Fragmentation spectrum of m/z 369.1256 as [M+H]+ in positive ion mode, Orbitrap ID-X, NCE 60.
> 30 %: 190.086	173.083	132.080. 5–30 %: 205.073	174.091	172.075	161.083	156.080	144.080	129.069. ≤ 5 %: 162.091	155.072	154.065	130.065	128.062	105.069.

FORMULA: C20H20N2O3S
SMILES: Cc1cc(=O)[nH]c2c(C)cc(S(=O)(=O)N3CCc4ccccc4C3)cc12
